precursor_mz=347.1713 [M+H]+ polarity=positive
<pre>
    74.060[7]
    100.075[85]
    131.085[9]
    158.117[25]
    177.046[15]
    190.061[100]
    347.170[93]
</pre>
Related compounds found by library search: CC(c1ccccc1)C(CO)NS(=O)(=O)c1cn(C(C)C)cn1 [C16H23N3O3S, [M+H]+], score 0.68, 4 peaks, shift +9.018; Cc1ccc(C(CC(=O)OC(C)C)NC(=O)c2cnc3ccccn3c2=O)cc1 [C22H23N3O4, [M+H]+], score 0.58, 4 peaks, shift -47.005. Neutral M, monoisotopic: 346.1641. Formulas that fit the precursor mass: C17H22N4O4 (-0.2 ppm), C15H24F2N4OS (+0.4 ppm), C14H26ClF3N2O2 (+1.5 ppm), C13H26F3N2O3P (+2.0 ppm); 30 CHNOPSFCl formulas within 5 ppm. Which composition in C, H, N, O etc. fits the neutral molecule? C17H22N4O4. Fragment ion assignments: 190.061 C9H8N3O2+; 158.117 C8H16NO2+; 100.075 C5H10NO+; 74.060 C3H8NO+. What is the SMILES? Cn1nc(-c2ccco2)cc1NC(=O)N1CCOC2(CCCOC2)C1. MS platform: Orbitrap ID-X. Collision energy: NCE 20%.
